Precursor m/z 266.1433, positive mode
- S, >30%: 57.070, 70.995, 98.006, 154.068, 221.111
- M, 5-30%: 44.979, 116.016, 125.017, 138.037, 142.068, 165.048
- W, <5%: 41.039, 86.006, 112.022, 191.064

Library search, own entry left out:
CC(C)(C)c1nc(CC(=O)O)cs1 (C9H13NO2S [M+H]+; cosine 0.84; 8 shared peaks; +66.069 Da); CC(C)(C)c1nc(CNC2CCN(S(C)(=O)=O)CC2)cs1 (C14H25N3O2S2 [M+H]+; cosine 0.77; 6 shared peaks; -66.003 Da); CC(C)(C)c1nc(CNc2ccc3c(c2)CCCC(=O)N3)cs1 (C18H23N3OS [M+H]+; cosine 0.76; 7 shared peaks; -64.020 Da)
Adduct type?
[M+H]+
Possible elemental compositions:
C12H19N5S (-0.4 ppm), C9H17F2N5O2 (+3.7 ppm), C11H23NO4S (+4.7 ppm); 7 CHNOPSFCl formulas within 5 ppm
Proposed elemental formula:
C12H19N5S
Motif-indicating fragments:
57.070 = butyl cation
State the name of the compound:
1-{1-[(2-tert-butyl-1,3-thiazol-4-yl)methyl]-1H-1,2,3-triazol-4-yl}ethan-1-amine
Annotated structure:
CC(N)c1cn(Cc2csc(C(C)(C)C)n2)nn1
Instrument:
Orbitrap ID-X, MSn scans merged into one pseudo-MS2
Energy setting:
stepped or merged NCE 15/20/40/60
